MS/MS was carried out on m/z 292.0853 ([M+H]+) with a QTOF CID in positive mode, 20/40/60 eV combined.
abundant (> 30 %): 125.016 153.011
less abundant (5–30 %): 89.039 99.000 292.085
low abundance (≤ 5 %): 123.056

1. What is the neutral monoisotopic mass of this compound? 291.0775
2. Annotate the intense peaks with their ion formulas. 153.011 C8H6ClO+; 125.016 C7H6Cl+; 89.039 C7H5+
3. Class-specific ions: 125.016 = chlorobenzyl
4. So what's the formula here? C14H14ClN3O2
5. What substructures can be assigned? amide, benzene ring, aryl chloride
6. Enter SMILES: Cc1cc(Cl)cc(C(=O)NCc2nnc(C3CC3)o2)c1
7. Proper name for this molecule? 3-chloro-N-[(5-cyclopropyl-1,3,4-oxadiazol-2-yl)methyl]-5-methylbenzamide
